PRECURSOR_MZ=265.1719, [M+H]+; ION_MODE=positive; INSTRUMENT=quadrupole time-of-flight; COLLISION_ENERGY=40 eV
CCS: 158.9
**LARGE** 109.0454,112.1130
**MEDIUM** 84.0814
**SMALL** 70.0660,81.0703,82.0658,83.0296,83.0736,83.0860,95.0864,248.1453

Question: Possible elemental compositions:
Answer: C13H26FO2P (-3.1 ppm), C15H21FN2O (+3.1 ppm), C14H26ClFO (-3.8 ppm), C8H18F2N8 (+9.0 ppm); 10 CHNOPSFCl formulas within 10 ppm
Question: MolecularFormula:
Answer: C15H21FN2O
Question: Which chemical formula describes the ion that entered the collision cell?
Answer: C15H22FN2O+
Question: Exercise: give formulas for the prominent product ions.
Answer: 112.1130 C7H14N+; 109.0454 C7H6F+; 84.0814 C5H10N+
Question: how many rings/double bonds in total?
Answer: 6
Question: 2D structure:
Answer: CC(N)C1CCCN(C(=O)Cc2cccc(F)c2)C1
